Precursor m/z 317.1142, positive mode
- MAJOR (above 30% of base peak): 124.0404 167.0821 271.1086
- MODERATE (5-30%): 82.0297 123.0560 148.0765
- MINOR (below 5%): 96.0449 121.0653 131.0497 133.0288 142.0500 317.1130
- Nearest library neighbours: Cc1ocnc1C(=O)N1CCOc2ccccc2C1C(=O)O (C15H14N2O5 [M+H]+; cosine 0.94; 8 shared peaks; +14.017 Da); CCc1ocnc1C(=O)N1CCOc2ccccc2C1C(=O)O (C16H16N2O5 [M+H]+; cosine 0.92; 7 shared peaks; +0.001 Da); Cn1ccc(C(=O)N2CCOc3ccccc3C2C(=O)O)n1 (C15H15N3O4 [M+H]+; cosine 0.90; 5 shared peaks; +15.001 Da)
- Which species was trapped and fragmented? [M+H]+
- Possible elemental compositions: C9H14ClFN10 (-2.0 ppm), C15H22FO2PS (+2.2 ppm), C12H12F4N6 (+3.1 ppm), C16H16N2O5 (+3.2 ppm), C9H21FN4O3S2 (+9.5 ppm); 59 CHNOPSFCl formulas within 10 ppm
- Formula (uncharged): C16H16N2O5
- Give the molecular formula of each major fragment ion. 271.1086 C15H15N2O3+; 167.0821 C8H11N2O2+; 124.0404 C6H6NO2+
- Canonical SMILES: Cc1nc(C(=O)N2CCOc3ccccc3C2C(=O)O)c(C)o1
- Instrument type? Bruker timsTOF Pro 2
- Collision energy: 20/40/60 eV combined
- CCS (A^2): 241.3
